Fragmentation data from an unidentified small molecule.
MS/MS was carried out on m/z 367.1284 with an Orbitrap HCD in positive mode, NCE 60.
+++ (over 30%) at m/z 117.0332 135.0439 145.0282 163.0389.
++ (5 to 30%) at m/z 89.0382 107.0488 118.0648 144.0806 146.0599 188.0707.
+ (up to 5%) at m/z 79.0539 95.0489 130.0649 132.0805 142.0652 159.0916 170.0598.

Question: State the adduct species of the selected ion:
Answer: [M+H]+
Question: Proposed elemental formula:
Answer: C20H18N2O5
Question: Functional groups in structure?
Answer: carboxylic acid; amide; phenol; benzene ring; indole
Question: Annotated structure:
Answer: O=C(C=Cc1ccc(O)c(O)c1)NC(Cc1c[nH]c2ccccc12)C(=O)O
Question: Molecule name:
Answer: N-Caffeoyltryptophan
